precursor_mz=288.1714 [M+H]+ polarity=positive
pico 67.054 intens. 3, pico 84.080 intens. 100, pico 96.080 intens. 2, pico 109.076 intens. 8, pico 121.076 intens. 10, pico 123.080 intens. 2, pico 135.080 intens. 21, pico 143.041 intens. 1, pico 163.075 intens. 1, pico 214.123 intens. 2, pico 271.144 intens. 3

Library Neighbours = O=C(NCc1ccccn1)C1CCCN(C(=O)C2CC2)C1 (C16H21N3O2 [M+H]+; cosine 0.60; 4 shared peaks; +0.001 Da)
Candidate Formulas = C9H21N9S (+0.2 ppm), C7H23FN7O2P (+2.2 ppm), C16H21N3O2 (+2.6 ppm); 9 CHNOPSFCl formulas within 5 ppm
Formula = C16H21N3O2
Precursor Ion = C16H22N3O2+
Fragments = 135.080 C9H11O+; 121.076 C7H9N2+; 84.080 C5H10N+
Smiles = Cc1ccc(C)c(OCc2nc(C3(N)CCCC3)no2)c1
Instrument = Orbitrap ID-X
Collision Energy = 20% (normalized)
